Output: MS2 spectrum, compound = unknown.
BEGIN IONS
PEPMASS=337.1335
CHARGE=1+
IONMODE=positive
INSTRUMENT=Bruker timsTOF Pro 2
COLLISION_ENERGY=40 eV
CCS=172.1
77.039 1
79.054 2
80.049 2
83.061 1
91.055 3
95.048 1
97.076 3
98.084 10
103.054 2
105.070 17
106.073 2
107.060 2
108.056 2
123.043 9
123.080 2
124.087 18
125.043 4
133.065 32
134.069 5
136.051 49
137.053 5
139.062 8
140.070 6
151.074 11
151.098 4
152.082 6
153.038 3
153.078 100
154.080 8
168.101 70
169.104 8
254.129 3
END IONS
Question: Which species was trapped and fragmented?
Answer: [M+H]+
Question: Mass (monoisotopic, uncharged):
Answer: 336.1256
Question: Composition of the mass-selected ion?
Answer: C15H21N4O3S+
Question: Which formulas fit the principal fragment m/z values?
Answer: 153.078 C6H9N4O+; 152.082 C7H10N3O+; 136.051 C6H6N3O+; 124.087 C6H10N3+; 105.070 C8H9+
Question: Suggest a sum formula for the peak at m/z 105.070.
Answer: C8H9+
Question: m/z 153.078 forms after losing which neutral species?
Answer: C9H12O2S
Question: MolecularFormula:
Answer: C15H20N4O3S
Question: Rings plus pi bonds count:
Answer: 8
Question: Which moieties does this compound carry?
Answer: amide; aniline nitrogen; sulfonamide; benzene ring; pyrazole
Question: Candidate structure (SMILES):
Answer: Cc1ccc(C)c(S(=O)(=O)Nc2c(C(C)C)n[nH]c2C(N)=O)c1
